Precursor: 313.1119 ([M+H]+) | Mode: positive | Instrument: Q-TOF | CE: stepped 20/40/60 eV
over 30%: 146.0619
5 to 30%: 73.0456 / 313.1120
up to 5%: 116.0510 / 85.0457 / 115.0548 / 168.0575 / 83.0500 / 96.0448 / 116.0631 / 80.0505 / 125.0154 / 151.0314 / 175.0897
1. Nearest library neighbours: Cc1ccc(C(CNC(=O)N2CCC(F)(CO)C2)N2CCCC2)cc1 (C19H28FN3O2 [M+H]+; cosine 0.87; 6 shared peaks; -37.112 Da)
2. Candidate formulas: C15H18ClFN2O2 (+1.7 ppm), C7H16F4N4O5 (-3.4 ppm), C13H17ClF4N2 (+9.6 ppm); 48 CHNOPSFCl formulas within 10 ppm
3. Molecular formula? C15H18ClFN2O2
4. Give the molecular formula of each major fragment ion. 146.0619 C6H9FNO2+, 116.0510 C5H7FNO+, 115.0548 C6H8FO+, 85.0457 C5H6F+, 73.0456 C4H6F+
5. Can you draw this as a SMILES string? O=C(NC1CC1c1ccc(Cl)cc1)N1CCC(F)(CO)C1
